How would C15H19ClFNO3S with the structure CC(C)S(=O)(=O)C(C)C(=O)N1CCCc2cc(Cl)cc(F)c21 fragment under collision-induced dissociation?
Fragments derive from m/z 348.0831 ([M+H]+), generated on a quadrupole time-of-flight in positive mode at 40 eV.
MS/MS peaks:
| m/z | rel. int. |
|---|---|
| 77.007 | 2 |
| 120.996 | 11 |
| 149.064 | 3 |
| 151.080 | 3 |
| 158.017 | 50 |
| 169.022 | 3 |
| 184.033 | 22 |
| 185.040 | 11 |
| 186.049 | 100 |
| 186.092 | 7 |
| 193.066 | 7 |
| 206.098 | 16 |
| 221.061 | 30 |
| 224.065 | 7 |
| 232.000 | 12 |
| 241.067 | 3 |
| 242.074 | 2 |
